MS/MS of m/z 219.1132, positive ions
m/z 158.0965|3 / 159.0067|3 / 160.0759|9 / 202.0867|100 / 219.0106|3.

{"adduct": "[M+H]+", "formula": "C12H14N2O2", "fragments": "202.0867 C12H12NO2+; 160.0759 C10H10NO+; 158.0965 C11H12N+", "np_class": "Amino acids and Peptides; Small peptides", "name": "1-Methyl-L-tryptophan", "smiles": "Cn1cc(CC(N)C(=O)O)c2ccccc21", "reported_from": "Aspergillus fumigatus", "instrument": "Orbitrap ID-X", "collision_energy": "NCE 15%"}
